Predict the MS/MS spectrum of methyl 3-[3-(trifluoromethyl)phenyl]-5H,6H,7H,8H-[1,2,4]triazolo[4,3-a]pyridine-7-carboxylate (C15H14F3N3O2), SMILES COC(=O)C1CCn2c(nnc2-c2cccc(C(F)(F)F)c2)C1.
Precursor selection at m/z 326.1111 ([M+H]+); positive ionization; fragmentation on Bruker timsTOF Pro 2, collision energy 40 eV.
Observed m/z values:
78.034 3
95.061 4
172.037 6
226.059 3
251.068 2
264.075 6
266.090 100
294.085 3
326.112 47
CCS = 172.0
